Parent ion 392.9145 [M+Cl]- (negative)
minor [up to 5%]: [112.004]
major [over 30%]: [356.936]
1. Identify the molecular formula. C11H7IN2O4
2. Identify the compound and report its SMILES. c1(C(=O)Nc2ccc(I)cc2)ccc([N+](=O)[O-])o1
3. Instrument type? Orbitrap ID-X
4. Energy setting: NCE 15%
